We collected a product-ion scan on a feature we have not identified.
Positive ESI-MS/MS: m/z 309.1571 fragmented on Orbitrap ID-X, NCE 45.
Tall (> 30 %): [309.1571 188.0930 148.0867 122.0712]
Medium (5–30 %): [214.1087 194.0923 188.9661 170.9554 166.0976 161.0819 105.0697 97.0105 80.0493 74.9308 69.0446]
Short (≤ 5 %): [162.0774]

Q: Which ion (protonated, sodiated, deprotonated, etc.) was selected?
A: [M+H]+
Q: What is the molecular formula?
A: C15H16N8
Q: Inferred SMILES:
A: c1cnc(N2CCN(c3cc(-n4ccnc4)ncn3)CC2)nc1
Q: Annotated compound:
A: 4-(1H-imidazol-1-yl)-6-[4-(pyrimidin-2-yl)piperazin-1-yl]pyrimidine
